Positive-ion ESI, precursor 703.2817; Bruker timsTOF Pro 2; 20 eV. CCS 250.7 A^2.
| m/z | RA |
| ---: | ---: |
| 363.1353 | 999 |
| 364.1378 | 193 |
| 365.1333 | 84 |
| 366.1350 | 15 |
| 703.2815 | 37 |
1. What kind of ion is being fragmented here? [2M+Na]+
2. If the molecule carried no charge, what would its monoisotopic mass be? 340.1457
3. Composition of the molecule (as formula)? C16H24N2O4S
